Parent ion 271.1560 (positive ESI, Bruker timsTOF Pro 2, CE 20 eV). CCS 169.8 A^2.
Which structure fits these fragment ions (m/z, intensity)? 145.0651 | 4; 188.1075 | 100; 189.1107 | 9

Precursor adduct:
[M+H]+
What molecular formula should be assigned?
C15H18N4O
Tentative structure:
Cc1nncn1CCNC(=O)c1cccc(C2CC2)c1
